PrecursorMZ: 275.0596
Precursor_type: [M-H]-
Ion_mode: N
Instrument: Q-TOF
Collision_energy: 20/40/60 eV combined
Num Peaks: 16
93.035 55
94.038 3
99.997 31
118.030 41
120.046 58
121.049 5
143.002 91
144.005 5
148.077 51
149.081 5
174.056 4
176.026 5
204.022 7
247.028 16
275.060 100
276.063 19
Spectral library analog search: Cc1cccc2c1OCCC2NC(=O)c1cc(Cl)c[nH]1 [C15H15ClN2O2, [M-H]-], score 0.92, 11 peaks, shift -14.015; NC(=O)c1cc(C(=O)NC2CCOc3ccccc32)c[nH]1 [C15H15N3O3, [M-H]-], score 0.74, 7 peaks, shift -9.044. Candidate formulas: C14H13ClN2O2 (+1.2 ppm), C9H18F2O3S2 (+1.2 ppm), C7H13ClN8S (-1.3 ppm), C12H12N4O2S (-4.4 ppm), C7H18ClN2O5P (+9.7 ppm); 46 CHNOPSFCl formulas within 10 ppm. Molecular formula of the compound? C14H13ClN2O2. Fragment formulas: 247.028 C12H8ClN2O2-; 174.056 C10H8NO2-; 148.077 C9H10NO-; 143.002 C5H4ClN2O-; 120.046 C7H6NO-; 118.030 C7H4NO-; 99.997 C4H3ClN-; 93.035 C6H5O-. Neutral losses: C2H4 (ethylene) to 247.028. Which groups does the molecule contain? amide; benzene ring; aryl chloride. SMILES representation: O=C(NC1CCOc2ccccc21)c1cc(Cl)c[nH]1.
